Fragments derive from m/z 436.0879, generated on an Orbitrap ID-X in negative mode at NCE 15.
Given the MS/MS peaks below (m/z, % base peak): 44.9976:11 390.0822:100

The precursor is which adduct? [M+HCOO]-
Formula: C18H22BrN3O2
Peak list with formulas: 390.0822 C18H21BrN3O2-
Annotation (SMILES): C(=O)(CCc1cccc(Br)c1)NC1CC(Cn2ccnc2)CC1O
